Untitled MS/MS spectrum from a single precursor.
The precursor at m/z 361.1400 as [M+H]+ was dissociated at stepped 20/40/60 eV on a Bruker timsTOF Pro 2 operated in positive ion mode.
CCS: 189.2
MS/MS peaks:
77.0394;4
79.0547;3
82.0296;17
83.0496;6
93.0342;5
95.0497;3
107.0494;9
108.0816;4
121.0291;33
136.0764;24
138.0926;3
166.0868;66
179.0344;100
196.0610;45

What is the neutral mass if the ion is [M+H]+? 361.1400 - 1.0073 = 360.1327 Da.
96 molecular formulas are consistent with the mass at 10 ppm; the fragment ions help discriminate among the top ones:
C11H20N8O4S -0.3 ppm, 100%
C15H21FN2O7 -1.5 ppm, 100%
C18H20N2O6 +1.6 ppm, 100%
C13H21ClN6O4 +4.0 ppm, 100%
Parsimony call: C18H20N2O6 (+1.6 ppm, RDBE 10) beats C11H20N8O4S, which covers the fragments equally but needs more heteroatom kinds.
So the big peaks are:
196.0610 C9H10NO4+, loss of C9H11NO2
179.0344 C9H7O4+, loss of C9H14N2O2
166.0868 C9H12NO2+, loss of C9H9NO4
136.0764 C8H10NO+, loss of C10H11NO5
121.0291 C7H5O2+, loss of C11H16N2O4
Possible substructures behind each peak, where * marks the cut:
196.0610 *NC(=O)c1ccc(OCC(=O)O)cc1
179.0344 *C(=O)c1ccc(OCC(=O)O)cc1
166.0868 *C1(c2cc(C)no2)CCOCC1
121.0291 *Oc1ccc(C(*)=O)cc1
It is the C18H20N2O6 compound drawn as Cc1cc(C2(NC(=O)c3ccc(OCC(=O)O)cc3)CCOCC2)on1.
